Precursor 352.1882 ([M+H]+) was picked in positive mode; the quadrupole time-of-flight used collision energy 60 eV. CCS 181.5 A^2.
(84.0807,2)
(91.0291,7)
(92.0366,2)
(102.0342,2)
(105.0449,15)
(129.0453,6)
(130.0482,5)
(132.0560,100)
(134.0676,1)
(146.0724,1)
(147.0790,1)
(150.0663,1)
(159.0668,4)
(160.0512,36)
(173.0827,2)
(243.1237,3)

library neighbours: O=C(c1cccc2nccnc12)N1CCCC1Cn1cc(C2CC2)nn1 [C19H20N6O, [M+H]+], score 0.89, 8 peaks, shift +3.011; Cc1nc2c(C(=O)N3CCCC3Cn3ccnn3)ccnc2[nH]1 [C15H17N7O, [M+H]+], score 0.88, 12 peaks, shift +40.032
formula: C18H21N7O
fragments: 160.0512 C8H6N3O+, 132.0560 C7H6N3+, 105.0449 C6H5N2+
smiles: c1c(C2CC2)nnn1CC1CCCN1C(=O)c1ccnc2[nH]c(C)nc12
